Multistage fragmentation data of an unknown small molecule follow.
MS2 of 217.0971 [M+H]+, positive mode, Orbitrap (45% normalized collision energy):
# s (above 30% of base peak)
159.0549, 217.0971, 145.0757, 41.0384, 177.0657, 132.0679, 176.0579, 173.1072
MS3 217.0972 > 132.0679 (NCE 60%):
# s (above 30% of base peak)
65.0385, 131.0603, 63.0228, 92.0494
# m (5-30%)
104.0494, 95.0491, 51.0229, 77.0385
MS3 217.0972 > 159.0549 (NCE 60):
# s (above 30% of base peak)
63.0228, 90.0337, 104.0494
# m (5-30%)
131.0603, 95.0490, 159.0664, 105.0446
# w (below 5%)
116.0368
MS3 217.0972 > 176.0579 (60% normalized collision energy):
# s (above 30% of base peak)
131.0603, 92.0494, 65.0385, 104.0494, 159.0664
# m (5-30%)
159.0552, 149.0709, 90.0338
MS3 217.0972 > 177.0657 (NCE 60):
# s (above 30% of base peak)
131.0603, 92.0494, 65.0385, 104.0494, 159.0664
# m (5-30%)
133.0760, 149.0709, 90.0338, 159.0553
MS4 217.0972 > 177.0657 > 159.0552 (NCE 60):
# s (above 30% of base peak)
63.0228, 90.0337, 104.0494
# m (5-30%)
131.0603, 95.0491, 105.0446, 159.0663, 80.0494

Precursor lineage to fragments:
C12H13N2O2+ -(C4H5O2)-> C8H8N2+
C12H13N2O2+ -(C3H6O)-> C9H7N2O+
C12H13N2O2+ -(C3H5)-> C9H8N2O2+
C12H13N2O2+ -(C3H4)-> C9H9N2O2+ -(H2O)-> C9H7N2O+
What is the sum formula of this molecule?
C12H12N2O2
Elucidated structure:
Cc1nc2cc(C(=O)O)ccc2n1C1CC1
